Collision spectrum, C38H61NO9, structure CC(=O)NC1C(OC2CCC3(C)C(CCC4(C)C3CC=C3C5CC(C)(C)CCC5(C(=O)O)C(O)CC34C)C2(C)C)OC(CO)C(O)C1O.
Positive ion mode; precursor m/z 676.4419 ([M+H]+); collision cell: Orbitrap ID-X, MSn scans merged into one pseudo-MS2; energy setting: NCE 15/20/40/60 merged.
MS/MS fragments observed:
84.0443 <19> = C4H6NO+; 96.0444 <49> = C5H6NO+; 126.0549 <27> = C6H8NO2+; 138.0550 <71> = C7H8NO2+; 144.0656 <21> = C6H10NO3+; 186.0763 <17> = C8H12NO4+; 204.0868 <100> = C8H14NO5+; 222.0976 <39> = C8H16NO6+
